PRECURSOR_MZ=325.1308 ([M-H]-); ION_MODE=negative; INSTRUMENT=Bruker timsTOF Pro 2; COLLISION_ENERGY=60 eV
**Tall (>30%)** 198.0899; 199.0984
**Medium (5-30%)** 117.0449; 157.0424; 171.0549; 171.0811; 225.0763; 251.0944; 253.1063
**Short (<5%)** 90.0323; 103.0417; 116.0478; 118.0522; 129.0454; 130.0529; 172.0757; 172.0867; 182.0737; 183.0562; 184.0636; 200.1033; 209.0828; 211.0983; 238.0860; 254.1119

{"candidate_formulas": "C17H18N4O3 (+0.6 ppm), C13H23FO8 (+1.2 ppm), C13H22F3N2O2P (+3.0 ppm), C17H21ClF2N2 (+6.0 ppm), C9H19FN6O6 (+9.4 ppm); 46 CHNOPSFCl formulas within 10 ppm", "formula": "C17H18N4O3", "fragments": "251.0944 C14H11N4O-, 225.0763 C12H9N4O-, 211.0983 C12H11N4-, 199.0984 C11H11N4-, 182.0737 C11H8N3-", "smiles": "O=C(O)C1(C(=O)Nc2cccc(-c3nc(C4CC4)n[nH]3)c2)CCC1"}
